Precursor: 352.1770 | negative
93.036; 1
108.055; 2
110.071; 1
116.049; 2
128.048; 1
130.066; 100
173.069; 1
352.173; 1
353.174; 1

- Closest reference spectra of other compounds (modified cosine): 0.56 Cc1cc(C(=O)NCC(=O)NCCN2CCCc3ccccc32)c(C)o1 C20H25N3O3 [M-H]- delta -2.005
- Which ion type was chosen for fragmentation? [M-H]-
- Which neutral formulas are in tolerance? C14H24ClN9 (-0.1 ppm), C16H29F2NO3S (+1.9 ppm), C19H23N5O2 (-2.5 ppm), C18H28ClN3O2 (-7.7 ppm); 32 CHNOPSFCl formulas within 10 ppm
- Formula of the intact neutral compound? C19H23N5O2
- Annotated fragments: 130.066 C9H8N-
- SMILES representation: Cn1cnnc1C1CC(O)C(CNC(=O)c2cc3ccccc3n2C)C1
- MS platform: Bruker timsTOF Pro 2
- Which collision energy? 40 eV
- CCS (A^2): 185.6
